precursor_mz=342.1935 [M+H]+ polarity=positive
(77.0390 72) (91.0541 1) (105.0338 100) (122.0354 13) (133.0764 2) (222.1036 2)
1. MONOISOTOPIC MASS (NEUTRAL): 341.1852
2. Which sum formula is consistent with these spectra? C18H23N5O2
3. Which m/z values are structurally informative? 105.0338 = benzoyl; 77.0390 = phenyl
4. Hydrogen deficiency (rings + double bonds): 10
5. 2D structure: CCNC(=O)N1CCCC(c2n[nH]cc2NC(=O)c2ccccc2)C1
6. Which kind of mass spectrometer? Bruker timsTOF Pro 2
7. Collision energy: 60 eV
8. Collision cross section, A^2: 182.9
